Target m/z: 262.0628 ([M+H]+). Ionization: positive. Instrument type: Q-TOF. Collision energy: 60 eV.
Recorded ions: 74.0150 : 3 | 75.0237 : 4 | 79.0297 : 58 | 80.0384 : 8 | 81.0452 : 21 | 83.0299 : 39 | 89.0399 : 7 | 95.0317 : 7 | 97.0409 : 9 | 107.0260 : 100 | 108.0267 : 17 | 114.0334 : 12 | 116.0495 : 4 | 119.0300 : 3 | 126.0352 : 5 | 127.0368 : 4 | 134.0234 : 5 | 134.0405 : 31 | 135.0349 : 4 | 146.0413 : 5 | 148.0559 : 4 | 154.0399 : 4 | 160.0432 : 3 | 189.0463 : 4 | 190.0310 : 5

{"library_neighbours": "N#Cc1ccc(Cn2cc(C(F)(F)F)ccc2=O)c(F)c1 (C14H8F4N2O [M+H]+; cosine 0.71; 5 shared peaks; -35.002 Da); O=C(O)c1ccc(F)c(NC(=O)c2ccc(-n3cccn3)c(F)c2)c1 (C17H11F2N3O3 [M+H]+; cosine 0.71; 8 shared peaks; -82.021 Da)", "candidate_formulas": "C14H12ClNO2 (-0.5 ppm), C12H8FN3O3 (+2.1 ppm), C10H8ClN7 (+9.8 ppm); 35 CHNOPSFCl formulas within 10 ppm", "formula": "C12H8FN3O3", "fragments": "126.0352 C6H5FNO+, 95.0317 C6H4F+, 81.0452 C4H5N2+", "groups": "carboxylic acid; amide; benzene ring; pyrimidine; aryl fluoride", "smiles": "O=C(Nc1ccc(F)c(C(=O)O)c1)c1cncnc1", "name": "2-fluoro-5-(pyrimidine-5-amido)benzoic acid"}
